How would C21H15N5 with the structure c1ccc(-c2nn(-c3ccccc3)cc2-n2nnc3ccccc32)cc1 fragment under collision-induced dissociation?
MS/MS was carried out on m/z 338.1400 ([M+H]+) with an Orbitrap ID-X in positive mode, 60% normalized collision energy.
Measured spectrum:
{"data": [[308.1195, 13], [219.0921, 24, "C15H11N2+"], [218.0843, 20, "C15H10N2+"], [206.0841, 29], [204.0810, 33, "C15H10N+"], [193.0887, 22], [190.0652, 13], [180.0807, 100], [165.0698, 11], [105.0443, 17], [95.0486, 36], [77.0381, 14, "C6H5+"]]}
